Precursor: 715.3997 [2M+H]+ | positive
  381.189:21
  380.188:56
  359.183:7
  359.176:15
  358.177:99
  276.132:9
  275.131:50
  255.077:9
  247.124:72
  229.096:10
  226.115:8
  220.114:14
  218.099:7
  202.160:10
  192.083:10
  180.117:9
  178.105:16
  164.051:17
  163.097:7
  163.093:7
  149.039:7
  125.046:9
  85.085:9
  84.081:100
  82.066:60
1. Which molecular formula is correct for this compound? C19H24FN5O
2. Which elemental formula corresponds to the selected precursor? C38H49F2N10O2+
3. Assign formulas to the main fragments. 275.131 C14H16FN4O+; 180.117 C11H15FN+; 164.051 C9H7FNO+; 163.097 C8H11N4+; 125.046 C4H5N4O+; 84.081 C5H10N+; 82.066 C5H8N+
4. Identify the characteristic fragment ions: 84.081 = tetrahydropyridinium (piperidine type)
5. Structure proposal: CC1CCN(C(=O)c2cn(C3CCNCC3)nn2)C1c1cccc(F)c1
6. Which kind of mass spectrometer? Bruker timsTOF Pro 2
7. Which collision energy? 60 eV
8. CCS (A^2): 270.7
